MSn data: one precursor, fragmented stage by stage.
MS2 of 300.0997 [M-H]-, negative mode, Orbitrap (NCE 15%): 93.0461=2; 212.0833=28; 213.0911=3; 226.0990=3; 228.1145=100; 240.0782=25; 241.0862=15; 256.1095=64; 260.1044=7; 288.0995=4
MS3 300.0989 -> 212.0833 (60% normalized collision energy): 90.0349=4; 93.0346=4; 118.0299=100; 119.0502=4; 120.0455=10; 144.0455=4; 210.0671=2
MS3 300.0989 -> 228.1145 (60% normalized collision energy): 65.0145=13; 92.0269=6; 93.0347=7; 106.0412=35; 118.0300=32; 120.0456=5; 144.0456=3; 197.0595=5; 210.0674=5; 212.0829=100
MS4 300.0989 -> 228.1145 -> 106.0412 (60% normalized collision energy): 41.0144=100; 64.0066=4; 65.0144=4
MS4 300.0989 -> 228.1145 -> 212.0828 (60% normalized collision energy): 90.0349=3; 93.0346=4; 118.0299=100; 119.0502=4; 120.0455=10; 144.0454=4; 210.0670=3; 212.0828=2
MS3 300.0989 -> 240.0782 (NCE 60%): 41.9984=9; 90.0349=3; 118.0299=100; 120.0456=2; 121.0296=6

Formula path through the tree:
C15H14N3O4- -(C3H4O3)-> C12H10N3O-
C15H14N3O4- -(C2O3)-> C13H14N3O- -(C8H10O)-> C5H4N3-
C15H14N3O4- -(C2O3)-> C13H14N3O- -(CH4)-> C12H10N3O-
C15H14N3O4- -(C2H4O2)-> C13H10N3O2-
State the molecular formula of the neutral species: C15H15N3O4
2D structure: COc1ccc(C(NC(=O)c2cc(C)ncn2)C(=O)O)cc1
